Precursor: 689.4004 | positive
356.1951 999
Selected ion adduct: [2M+Na]+
Which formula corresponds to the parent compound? C18H27N3O3
Which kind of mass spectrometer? Bruker timsTOF Pro 2
Energy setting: 20 eV
CCS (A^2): 259.4
